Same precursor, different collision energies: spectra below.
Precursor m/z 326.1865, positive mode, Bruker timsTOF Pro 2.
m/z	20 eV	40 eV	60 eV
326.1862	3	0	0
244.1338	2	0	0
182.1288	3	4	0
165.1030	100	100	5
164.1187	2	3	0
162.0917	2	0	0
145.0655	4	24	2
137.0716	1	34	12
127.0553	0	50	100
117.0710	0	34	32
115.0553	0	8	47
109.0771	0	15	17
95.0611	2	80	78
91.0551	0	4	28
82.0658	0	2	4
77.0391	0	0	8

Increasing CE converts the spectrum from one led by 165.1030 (C9H13N2O+) to one led by 127.0553 (C10H7+).
- By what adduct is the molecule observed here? [M+H]+
- Provide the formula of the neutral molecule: C19H23N3O2
- Which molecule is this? N-[(2R,3S)-2-(1-methyl-1H-pyrazol-4-yl)oxan-3-yl]-2-phenylcyclopropane-1-carboxamide
- Structure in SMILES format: Cn1cc(C2OCCCC2NC(=O)C2CC2c2ccccc2)cn1
